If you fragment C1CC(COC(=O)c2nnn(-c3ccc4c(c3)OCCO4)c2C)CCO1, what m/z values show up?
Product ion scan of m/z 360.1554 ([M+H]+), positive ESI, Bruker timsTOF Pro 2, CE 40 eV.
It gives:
- major, > 30 %: 99.0811 [C6H11O+],160.0399,188.0349,188.0712,216.0662
- moderate, 5–30 %: 69.0707 [C5H9+],79.0551 [C6H7+],81.0707 [C6H9+],132.0451,132.0815,161.0488,162.0557,174.0552,176.0713
- minor, ≤ 5 %: 160.0761,244.0718 [C12H10N3O3+]
